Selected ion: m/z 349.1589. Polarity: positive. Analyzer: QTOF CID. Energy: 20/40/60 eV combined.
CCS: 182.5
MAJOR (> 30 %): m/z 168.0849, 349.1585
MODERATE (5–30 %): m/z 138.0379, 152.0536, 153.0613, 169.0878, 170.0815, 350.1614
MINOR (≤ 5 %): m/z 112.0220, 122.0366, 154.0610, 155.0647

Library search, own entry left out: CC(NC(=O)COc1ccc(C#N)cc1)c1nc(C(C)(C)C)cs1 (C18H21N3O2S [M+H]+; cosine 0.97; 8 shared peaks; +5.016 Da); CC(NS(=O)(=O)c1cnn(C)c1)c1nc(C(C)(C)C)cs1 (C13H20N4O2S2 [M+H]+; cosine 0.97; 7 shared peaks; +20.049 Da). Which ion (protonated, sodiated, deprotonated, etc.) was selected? [M+H]+. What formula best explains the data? C18H24N2O3S. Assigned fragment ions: 168.0849 C9H14NS+, 153.0613 C8H11NS+, 152.0536 C8H10NS+. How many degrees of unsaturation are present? 8. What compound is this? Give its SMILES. COc1ccccc1OCC(=O)NC(C)c1nc(C(C)(C)C)cs1.
